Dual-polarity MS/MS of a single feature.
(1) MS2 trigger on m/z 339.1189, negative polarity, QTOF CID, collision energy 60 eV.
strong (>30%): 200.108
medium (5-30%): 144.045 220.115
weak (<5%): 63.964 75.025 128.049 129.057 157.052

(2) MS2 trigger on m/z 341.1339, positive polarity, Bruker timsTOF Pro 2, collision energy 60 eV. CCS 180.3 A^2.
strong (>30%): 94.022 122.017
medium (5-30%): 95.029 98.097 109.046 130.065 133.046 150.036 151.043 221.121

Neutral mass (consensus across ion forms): 340.1262 from 339.1189 as [M-H]-, 340.1266 from 341.1339 as [M+H]+
From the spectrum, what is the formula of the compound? C16H21FN2O3S
Major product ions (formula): from the [M+H]+ precursor, 122.017 C7H3FO+, 109.046 C7H6F+, 98.097 C6H12N+, 95.029 C6H4F+, 94.022 C6H3F+
Assigned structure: N1(C(=O)c2ccc(F)c(S(=O)(=O)NC3CC3)c2)CCCCCC1
